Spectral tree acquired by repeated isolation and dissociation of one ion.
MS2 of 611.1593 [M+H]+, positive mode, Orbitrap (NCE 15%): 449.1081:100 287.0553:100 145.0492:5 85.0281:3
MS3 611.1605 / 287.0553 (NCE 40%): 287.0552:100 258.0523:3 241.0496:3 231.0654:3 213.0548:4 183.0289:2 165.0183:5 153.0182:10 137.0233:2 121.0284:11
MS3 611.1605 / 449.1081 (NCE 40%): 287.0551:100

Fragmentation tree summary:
C27H31O16+, minus C12H20O10 gives C15H11O6+
C27H31O16+, minus C6H10O5 gives C21H21O11+
Molecular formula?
C27H30O16
So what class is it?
Flavonoids
Structure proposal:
O=c1c(OC2OC(CO)C(O)C(O)C2O)c(-c2ccc(O)cc2)oc2cc(OC3OC(CO)C(O)C(O)C3O)cc(O)c12
Library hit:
Kaempferol 3,7-diglucoside
Which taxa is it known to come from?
Vicia faba, Trigonella foenum-graecum, Wisteria floribunda and 11 more
